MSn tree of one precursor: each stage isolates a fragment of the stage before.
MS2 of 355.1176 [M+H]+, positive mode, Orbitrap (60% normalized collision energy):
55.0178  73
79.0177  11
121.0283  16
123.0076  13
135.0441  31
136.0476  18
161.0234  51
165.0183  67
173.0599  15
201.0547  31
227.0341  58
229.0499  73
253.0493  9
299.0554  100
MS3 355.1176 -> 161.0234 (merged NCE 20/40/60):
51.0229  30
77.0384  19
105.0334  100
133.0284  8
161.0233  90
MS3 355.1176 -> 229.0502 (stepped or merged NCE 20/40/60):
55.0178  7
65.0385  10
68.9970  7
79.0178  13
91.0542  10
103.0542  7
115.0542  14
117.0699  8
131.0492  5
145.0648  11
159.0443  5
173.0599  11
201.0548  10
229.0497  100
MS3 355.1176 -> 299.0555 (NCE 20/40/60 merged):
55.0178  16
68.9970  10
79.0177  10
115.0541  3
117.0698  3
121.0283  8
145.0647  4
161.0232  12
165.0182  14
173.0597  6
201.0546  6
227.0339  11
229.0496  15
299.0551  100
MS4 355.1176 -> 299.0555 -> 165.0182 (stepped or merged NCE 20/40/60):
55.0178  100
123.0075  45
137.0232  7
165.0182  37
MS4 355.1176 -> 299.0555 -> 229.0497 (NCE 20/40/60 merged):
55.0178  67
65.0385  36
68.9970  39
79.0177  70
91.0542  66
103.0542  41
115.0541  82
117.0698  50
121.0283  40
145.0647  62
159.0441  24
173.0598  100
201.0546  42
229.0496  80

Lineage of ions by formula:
C20H19O6+ -(C11H14O3)-> C9H5O3+
C20H19O6+ -(C7H10O2)-> C13H9O4+
C20H19O6+ -(C4H8)-> C16H11O6+ -(C3H2O2)-> C13H9O4+
Question: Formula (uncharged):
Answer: C20H18O6
Question: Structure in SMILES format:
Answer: CC(C)=CCc1c(O)cc(O)c2c(=O)c(-c3ccc(O)cc3O)coc12
Question: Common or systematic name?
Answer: 2,3-Dehydrokievitone
Question: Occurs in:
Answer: Phaseolus vulgaris, Lupinus luteus, Phaseolus lunatus and others
